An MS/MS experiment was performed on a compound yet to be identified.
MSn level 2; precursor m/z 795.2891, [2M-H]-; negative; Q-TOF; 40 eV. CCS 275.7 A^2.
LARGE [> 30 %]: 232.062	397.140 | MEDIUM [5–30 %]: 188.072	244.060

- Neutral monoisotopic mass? 398.1478
- What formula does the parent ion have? C42H43N4O12-
- Exercise: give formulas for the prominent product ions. 397.140 C21H21N2O6-; 244.060 C13H10NO4-; 232.062 C12H10NO4-
- Label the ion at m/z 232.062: C12H10NO4-
- Composition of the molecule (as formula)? C21H22N2O6
- Double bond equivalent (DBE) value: 12
- Does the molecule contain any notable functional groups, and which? carboxylic acid; amide; lactam; methoxy; benzene ring
- Structure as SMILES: COc1ccc(N2CC(C(=O)NCc3cccc(C(=O)O)c3)CC2=O)cc1OC
